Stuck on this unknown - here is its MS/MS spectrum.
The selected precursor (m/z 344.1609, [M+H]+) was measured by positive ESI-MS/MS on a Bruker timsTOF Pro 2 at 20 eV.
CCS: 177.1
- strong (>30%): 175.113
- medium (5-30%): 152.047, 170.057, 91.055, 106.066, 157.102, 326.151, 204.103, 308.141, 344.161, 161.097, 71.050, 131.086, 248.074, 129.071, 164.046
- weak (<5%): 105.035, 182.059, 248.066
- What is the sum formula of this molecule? C18H21N3O4
- Substructures: carboxylic acid, amide, benzene ring, pyrazole
- Best-matching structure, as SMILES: Cn1ncc(C(=O)O)c1C(=O)NCC1(c2ccccc2)CCCCO1
- What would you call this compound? 1-methyl-5-{[(2-phenyloxan-2-yl)methyl]carbamoyl}-1H-pyrazole-4-carboxylic acid
